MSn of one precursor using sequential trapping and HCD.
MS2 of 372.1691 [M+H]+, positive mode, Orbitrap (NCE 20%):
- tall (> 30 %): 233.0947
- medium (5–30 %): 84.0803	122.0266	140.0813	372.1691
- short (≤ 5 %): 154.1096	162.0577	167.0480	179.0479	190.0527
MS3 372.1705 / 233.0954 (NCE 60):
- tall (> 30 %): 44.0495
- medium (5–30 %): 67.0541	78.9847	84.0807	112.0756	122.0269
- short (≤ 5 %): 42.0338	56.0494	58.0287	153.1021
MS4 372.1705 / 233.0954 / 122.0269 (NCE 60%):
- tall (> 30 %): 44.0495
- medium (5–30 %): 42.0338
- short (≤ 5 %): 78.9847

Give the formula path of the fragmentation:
C15H26N5O4S+, minus C6H9N3O gives C9H17N2O3S+, minus C6H9NO gives C3H8NO2S+
{"formula": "C15H25N5O4S", "smiles": "CN(C)c1nccnc1OC1CCCN(C(=O)CN(C)S(C)(=O)=O)C1"}
